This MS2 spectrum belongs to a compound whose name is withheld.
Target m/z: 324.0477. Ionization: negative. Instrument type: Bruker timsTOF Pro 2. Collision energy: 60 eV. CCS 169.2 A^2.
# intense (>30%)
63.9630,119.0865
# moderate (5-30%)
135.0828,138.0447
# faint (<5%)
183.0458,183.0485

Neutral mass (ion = [M-H]-): 324.0477 + 1.0073 = 325.0550 Da.
The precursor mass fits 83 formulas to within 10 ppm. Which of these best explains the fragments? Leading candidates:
C13H15N3O3S2 -1.6 ppm, 100%
C7H14F3N3O6S -1.7 ppm, 100%
C15H16ClNO3S +3.2 ppm, 100%
Fragment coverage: C15H16ClNO3S equals C13H15N3O3S2. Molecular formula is C15H16ClNO3S (+3.2 ppm, RDBE 8).
Sub-formulas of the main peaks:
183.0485 C9H11O2S-, loss of C6H4ClNO
119.0865 C9H11-, loss of C6H4ClNO3S
63.9630 O2S-, loss of C15H15ClNO
Match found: C15H16ClNO3S / Cc1cc(C)c(S(=O)(=O)Nc2cc(Cl)ccc2O)c(C)c1
